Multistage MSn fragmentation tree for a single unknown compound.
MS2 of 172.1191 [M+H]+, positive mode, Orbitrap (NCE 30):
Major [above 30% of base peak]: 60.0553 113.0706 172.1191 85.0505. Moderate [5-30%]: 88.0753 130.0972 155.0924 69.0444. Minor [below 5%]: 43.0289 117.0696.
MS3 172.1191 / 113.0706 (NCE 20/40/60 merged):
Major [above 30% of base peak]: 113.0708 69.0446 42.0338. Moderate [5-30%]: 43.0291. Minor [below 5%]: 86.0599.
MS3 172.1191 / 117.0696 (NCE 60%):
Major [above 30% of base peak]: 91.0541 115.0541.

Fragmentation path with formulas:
C6H14N5O+, minus CH5N3 gives C5H9N2O+
Neutral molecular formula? C6H13N5O. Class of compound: Organonitrogen compounds / Guanidines. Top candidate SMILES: C1COCCN1C(=N)N=C(N)N.
